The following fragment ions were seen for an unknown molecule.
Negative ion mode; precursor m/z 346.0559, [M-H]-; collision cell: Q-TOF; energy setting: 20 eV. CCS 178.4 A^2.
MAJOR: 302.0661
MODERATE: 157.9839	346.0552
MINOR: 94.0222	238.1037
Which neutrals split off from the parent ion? CO2 (carbon dioxide) to 302.0661. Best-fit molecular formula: C17H14FNO4S. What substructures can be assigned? carboxylic acid; aniline nitrogen; sulfonamide; benzene ring; aryl fluoride. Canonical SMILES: O=C(O)c1ccc(S(=O)(=O)N2CC3(CC3)c3ccccc32)c(F)c1.
